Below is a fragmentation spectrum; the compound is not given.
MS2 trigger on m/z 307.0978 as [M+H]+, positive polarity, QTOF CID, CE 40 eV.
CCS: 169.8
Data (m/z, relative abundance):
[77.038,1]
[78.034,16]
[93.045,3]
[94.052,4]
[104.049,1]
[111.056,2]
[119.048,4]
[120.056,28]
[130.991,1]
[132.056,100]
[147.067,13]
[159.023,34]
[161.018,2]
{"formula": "C12H14N6O2S", "smiles": "c1(CNS(=O)(=O)c2cnn(CC)c2)nnc2ccccn12"}
